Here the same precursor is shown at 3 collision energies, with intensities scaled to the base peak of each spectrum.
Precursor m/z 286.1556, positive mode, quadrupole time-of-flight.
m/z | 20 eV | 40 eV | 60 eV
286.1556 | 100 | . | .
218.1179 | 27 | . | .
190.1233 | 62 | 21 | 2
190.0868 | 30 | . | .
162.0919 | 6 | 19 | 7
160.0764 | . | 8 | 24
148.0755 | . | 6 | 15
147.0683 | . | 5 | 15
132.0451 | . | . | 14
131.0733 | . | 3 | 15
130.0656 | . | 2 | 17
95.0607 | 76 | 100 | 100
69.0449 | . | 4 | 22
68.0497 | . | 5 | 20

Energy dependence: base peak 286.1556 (C16H20N3O2+) at low CE -> 95.0607 (C5H7N2+) at high CE.
ADDUCT: [M+H]+
FRAGMENTS: 218.1179 C13H16NO2+, 190.1233 C12H16NO+, 190.0868 C11H12NO2+, 162.0919 C10H12NO+, 160.0764 C10H10NO+, 148.0755 C9H10NO+, 147.0683 C9H9NO+, 132.0451 C8H6NO+
FORMULA: C16H19N3O2
SMILES: COc1cccc2c1N(C(=O)C(C)n1cccn1)CCC2
